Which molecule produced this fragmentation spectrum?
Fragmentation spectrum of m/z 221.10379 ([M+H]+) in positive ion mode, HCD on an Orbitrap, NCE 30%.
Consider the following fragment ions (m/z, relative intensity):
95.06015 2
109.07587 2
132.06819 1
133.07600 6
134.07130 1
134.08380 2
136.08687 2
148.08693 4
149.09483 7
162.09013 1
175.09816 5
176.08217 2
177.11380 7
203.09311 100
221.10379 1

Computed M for [M+H]+: 221.10379 - 1.0073 = 220.0965
At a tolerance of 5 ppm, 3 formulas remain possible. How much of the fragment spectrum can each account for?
C10H12N4O2 +2.2 ppm, 100%
C7H13FN4O3 -3.0 ppm, 3%
C10H20OS2 +4.3 ppm, 70%
The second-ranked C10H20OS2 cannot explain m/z 177.11380, whereas C10H12N4O2 assigns it as C9H13N4+.
We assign C10H12N4O2, which fits the MS/MS peaks best (+2.2 ppm; RDBE = 7).
Which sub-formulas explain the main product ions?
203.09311 C10H11N4O+, loss of water (H2O)
177.11380 C9H13N4+, loss of carbon dioxide (CO2)
175.09816 C9H11N4+, loss of formic acid (or H2O + CO) (CH2O2)
The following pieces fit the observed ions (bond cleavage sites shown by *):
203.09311 *C(=O)c1c(C)nn(C)c1-n1cc(C)cn1
177.11380 *c1c(C)nn(C)c1-n1cc(C)cn1
175.09816 *c1c(C)nn(C)c1-n1cc(C)cn1
With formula C10H12N4O2, the structure that explains the spectrum is Cc1cnn(-c2c(C(=O)O)c(C)nn2C)c1.
